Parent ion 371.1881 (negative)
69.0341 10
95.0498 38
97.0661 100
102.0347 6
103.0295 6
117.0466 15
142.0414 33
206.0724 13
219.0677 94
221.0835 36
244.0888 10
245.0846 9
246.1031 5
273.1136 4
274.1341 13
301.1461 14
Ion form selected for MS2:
[M-H]-
Mass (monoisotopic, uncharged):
372.1950
Top-ranked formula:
C23H24N4O
Fragmentation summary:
301.1461 C19H17N4-; 274.1341 C18H16N3-; 221.0835 C13H9N4-; 219.0677 C13H7N4-; 206.0724 C13H8N3-; 142.0414 C8H4N3-; 97.0661 C6H9O-; 95.0498 C6H7O-
Give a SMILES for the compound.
c1ccc(-c2nc(NC3C4CCOC4C34CCCC4)c3ccccc3n2)cn1
Instrument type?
Bruker timsTOF Pro 2
CE:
60 eV
Collision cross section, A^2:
193.8
